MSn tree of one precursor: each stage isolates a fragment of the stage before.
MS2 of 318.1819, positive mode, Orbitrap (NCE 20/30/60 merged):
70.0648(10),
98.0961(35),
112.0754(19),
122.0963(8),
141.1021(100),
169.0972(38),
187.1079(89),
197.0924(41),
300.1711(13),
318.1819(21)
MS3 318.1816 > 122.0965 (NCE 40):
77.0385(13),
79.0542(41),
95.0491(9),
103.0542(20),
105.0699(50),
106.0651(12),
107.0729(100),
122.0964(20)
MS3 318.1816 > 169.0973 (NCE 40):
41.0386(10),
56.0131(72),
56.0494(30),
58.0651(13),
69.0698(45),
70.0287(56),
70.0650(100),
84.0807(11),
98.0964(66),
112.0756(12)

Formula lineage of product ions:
C17H24N3O3+ -(C9H12N2O3)-> C8H12N+
C17H24N3O3+ -(C9H11NO)-> C8H13N2O2+
1. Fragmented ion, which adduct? [M+H]+
2. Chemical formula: C17H23N3O3
3. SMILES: CCC1(CC)NC(=O)N(CC(=O)Nc2cc(C)cc(C)c2)C1=O
